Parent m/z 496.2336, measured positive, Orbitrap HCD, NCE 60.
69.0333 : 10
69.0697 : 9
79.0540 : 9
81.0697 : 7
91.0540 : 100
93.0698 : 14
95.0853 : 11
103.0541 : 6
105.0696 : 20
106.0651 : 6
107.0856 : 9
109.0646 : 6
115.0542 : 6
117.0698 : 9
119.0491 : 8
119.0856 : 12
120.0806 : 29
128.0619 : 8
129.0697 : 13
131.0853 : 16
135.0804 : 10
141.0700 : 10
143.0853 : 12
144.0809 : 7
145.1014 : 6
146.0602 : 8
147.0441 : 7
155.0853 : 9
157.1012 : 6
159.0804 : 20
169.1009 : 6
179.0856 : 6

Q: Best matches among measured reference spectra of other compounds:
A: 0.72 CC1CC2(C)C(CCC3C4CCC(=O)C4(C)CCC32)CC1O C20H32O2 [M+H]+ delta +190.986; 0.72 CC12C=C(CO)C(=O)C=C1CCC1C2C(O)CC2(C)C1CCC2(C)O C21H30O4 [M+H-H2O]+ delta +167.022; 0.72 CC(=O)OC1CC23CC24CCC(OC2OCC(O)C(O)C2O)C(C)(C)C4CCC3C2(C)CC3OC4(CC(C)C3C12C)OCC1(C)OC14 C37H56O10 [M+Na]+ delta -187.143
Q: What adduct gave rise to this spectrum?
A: [M+H]+
Q: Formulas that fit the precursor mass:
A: C28H33NO7 (+1.3 ppm), C15H39Cl2N9O3S (-2.1 ppm), C21H36ClF2N5O2S (+3.4 ppm), C18H39FNO11P (+3.7 ppm), C25H33N7S2 (+4.9 ppm); 107 CHNOPSFCl formulas within 5 ppm
Q: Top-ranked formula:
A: C28H33NO7
Q: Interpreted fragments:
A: 120.0806 C8H10N+; 105.0696 C8H9+; 91.0540 C7H7+
Q: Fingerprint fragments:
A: 91.0540 = benzyl/tropylium
Q: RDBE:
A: 13
Q: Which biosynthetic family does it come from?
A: Alkaloids; Pseudoalkaloids
Q: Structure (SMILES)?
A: CC1CC=CC2C3OC3(C)C(C)C3C(Cc4ccccc4)NC(=O)C23OC(=O)OC=CC(C)(O)C1=O
Q: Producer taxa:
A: Mariannaea elegans, Aspergillus flavipes and 4 more
